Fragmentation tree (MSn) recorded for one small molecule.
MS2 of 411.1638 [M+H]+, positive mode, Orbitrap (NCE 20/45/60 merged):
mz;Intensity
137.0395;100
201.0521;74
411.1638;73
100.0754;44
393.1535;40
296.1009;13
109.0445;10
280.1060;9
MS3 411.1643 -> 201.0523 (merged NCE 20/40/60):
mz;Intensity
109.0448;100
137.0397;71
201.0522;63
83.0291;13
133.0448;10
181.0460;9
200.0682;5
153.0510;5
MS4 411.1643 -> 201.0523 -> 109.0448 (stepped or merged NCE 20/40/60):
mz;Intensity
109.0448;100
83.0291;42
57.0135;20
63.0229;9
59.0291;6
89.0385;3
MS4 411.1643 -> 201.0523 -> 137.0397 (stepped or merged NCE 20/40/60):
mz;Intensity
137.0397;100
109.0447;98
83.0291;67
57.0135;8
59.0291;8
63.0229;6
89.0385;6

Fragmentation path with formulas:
C19H22F3N4O3+ -(C9H14N4O2)-> C10H8F3O+
Formula	C19H21F3N4O3
Smiles	O=C(Nc1ccn(CC(=O)N2CCOCC2)n1)c1ccccc1CCC(F)(F)F
